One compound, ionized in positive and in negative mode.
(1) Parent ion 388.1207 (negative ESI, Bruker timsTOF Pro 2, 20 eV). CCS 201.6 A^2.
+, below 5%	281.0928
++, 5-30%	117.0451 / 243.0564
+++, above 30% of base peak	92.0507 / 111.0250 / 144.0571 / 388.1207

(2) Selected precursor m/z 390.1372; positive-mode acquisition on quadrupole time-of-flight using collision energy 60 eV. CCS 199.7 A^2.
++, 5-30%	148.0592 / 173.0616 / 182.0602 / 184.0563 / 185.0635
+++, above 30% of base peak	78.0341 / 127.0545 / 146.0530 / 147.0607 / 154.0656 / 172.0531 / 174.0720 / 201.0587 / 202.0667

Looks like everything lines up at 389.1280 from 388.1207 as [M-H]-; 389.1299 from 390.1372 as [M+H]+ neutral.
Q: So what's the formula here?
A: C21H16FN5O2
Q: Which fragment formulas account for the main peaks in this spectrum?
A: from the [M-H]- precursor, 144.0571 C8H6N3-; 117.0451 C7H5N2-; 111.0250 C6H4FO-; 92.0507 C6H6N-
Q: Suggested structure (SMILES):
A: O=C(NCc1cccnc1Oc1cccc(F)c1)c1cnn(-c2ccccc2)n1
Q: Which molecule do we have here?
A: N-{[2-(3-fluorophenoxy)pyridin-3-yl]methyl}-2-phenyl-2H-1,2,3-triazole-4-carboxamide
